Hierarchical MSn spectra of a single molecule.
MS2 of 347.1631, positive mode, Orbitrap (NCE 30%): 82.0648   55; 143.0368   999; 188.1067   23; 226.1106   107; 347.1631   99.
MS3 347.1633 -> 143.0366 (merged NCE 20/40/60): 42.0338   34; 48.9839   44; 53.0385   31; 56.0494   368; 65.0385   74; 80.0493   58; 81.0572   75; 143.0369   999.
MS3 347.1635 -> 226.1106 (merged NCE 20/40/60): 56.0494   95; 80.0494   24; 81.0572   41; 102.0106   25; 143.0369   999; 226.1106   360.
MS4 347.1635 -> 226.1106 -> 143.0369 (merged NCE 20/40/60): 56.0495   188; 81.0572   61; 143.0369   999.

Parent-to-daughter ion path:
C18H24ClN4O+ -(C12H16N2O)-> C6H8ClN2+
C18H24ClN4O+ -(C7H7NO)-> C11H17ClN3+ -(C5H9N)-> C6H8ClN2+
1. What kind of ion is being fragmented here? [M+H]+
2. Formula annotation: C18H23ClN4O
3. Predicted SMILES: c1(C)c(Cl)c(CN2CCC(NC(=O)c3ccccc3)CC2)nn1C
